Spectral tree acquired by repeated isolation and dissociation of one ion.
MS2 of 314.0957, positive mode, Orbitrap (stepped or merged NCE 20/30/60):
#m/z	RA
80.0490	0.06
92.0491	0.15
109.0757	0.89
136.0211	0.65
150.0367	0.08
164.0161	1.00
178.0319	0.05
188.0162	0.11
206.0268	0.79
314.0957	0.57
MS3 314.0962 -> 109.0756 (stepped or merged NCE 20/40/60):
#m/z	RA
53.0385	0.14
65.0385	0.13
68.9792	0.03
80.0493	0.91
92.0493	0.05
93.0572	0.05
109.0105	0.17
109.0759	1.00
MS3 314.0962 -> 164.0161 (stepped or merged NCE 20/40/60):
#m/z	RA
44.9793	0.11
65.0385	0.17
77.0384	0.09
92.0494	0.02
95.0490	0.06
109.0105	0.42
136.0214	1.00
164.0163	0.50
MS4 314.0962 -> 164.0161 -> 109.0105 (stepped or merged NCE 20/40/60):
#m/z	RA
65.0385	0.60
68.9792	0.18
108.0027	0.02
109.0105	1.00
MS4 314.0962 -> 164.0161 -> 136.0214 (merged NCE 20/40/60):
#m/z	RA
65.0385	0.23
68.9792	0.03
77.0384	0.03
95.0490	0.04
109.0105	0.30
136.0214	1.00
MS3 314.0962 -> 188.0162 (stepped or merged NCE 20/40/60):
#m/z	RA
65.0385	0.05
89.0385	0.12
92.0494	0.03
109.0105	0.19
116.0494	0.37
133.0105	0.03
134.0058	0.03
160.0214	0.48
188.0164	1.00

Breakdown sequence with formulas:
C16H16N3O2S+ -(C10H7NO2S)-> C6H9N2+
C16H16N3O2S+ -(C8H10N2O)-> C8H6NOS+ -(C2HNO)-> C6H5S+
C16H16N3O2S+ -(C8H10N2O)-> C8H6NOS+ -(CO)-> C7H6NS+
C16H16N3O2S+ -(C6H10N2O)-> C10H6NOS+
1. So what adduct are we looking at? [M+H]+
2. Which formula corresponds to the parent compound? C16H15N3O2S
3. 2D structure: c1ccc2c(c1)SC(CC(=O)NCc1cccnc1)C(=O)N2
